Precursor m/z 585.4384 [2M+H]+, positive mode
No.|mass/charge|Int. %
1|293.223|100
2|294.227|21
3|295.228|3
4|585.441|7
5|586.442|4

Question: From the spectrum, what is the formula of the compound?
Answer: C17H28N2O2
Question: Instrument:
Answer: Bruker timsTOF Pro 2
Question: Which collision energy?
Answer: 20 eV
Question: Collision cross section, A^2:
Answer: 246.7
